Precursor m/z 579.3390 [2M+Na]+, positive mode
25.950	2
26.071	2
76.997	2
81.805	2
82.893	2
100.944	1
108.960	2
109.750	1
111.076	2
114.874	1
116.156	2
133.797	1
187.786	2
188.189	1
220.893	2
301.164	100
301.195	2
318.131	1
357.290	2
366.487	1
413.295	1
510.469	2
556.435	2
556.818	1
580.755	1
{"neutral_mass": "278.1743", "formula": "C14H22N4O2", "fragments": "301.164 C14H22N4NaO2+", "rdbe": "6", "groups": "amide, tertiary amine, piperazine, pyrimidine", "smiles": "C(C(=O)N1CCN(C)CC1C)c1c(C)nc(C)[nH]c1=O", "instrument": "Bruker timsTOF Pro 2", "collision_energy": "20/40/60 eV combined", "ccs": "290.0"}
